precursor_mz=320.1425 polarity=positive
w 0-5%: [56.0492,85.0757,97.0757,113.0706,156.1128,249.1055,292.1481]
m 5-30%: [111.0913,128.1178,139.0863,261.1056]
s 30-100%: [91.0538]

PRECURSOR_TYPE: [M+H]+. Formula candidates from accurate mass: C16H21N3O2S (-0.7 ppm), C11H24F3N3S2 (-3.6 ppm), C9H18FN9OS (+4.1 ppm); 22 CHNOPSFCl formulas within 5 ppm. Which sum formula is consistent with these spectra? C16H21N3O2S. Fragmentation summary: 139.0863 C7H11N2O+, 111.0913 C6H11N2+, 91.0538 C7H7+. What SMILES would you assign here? O=C1CN(C2CN(C(=O)CSCc3ccccc3)C2)CCN1. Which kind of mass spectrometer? Orbitrap ID-X. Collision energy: 30% (normalized).
